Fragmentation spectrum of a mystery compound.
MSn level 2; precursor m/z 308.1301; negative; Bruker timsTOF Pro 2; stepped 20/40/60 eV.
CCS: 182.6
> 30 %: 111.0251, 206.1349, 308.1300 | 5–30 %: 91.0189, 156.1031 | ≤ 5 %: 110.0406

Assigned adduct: [M-H]-. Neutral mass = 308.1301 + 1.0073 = 309.1374 Da.
31 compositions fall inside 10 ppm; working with C16H20FNO4 (-0.8 ppm; RDBE 7).
Observed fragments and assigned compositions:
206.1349 C13H17FN-, loss of C3H2O4
156.1031 C8H14NO2-, loss of C8H5FO2
111.0251 C6H4FO-, loss of C10H15NO3
91.0189 C6H3O-, loss of C10H16FNO3
We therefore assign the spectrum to C1CN(C(=O)COc2cccc(F)c2)CCCC1CC(=O)O, a compound of formula C16H20FNO4.
